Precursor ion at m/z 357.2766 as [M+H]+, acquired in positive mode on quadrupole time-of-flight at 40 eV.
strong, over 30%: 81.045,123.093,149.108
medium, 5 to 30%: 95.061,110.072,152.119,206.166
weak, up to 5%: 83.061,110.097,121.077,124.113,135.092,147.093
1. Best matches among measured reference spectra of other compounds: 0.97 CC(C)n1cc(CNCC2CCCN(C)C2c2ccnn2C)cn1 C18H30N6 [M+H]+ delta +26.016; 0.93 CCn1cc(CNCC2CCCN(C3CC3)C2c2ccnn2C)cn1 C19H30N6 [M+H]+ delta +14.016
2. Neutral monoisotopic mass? 356.2688
3. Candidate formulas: C20H32N6 (+1.3 ppm), C14H34F2N6O2 (-5.1 ppm), C20H37FN2S (+8.9 ppm); 12 CHNOPSFCl formulas within 10 ppm
4. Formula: C20H32N6
5. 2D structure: CC(C)n1cc(CNCC2CCCN(C3CC3)C2c2ccnn2C)cn1
